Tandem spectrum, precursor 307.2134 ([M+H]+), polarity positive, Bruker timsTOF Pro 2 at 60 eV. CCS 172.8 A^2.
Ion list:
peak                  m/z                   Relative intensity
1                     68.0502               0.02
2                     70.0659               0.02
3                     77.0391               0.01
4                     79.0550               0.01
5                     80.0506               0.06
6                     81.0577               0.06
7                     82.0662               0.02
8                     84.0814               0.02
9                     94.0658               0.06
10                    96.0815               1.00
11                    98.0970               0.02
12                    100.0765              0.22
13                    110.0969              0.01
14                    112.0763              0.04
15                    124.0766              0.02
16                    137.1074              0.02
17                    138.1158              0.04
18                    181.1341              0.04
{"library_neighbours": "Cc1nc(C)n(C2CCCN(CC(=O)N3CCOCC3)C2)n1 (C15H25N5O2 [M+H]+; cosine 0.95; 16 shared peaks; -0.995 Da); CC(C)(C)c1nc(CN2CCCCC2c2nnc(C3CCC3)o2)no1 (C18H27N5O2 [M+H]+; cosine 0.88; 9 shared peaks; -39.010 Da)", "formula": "C16H26N4O2", "fragments": "100.0765 C5H10NO+, 96.0815 C6H10N+, 94.0658 C6H8N+, 81.0577 C5H7N+, 80.0506 C5H6N+", "diagnostic_ions": "100.0765 = methylene-morpholinium, 84.0814 = tetrahydropyridinium (piperidine type)", "groups": "amide, tertiary amine, piperidine, morpholine, pyrazole", "smiles": "n1c(C)cc(C)n1C1CCCN(CC(=O)N2CCOCC2)C1"}
